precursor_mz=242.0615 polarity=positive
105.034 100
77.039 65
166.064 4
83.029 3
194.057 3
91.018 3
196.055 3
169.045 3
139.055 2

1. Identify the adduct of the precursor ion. [M+H-CH3OH]+
2. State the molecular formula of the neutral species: C15H12FNO3
3. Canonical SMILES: COC(=O)c1ccc(F)c(NC(=O)c2ccccc2)c1
4. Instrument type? Bruker timsTOF Pro 2
5. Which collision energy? 40 eV
6. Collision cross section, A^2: 150.8
